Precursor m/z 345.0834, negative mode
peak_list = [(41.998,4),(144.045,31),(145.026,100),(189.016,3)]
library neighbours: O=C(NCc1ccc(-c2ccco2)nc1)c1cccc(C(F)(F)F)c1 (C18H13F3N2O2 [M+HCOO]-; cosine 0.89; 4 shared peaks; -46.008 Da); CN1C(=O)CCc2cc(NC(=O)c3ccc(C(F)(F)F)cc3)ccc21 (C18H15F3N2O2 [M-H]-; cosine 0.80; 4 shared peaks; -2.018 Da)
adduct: [M+Cl]-
neutral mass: 310.1140
formula: C18H18N2OS
instrument: Orbitrap ID-X
collision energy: NCE 60
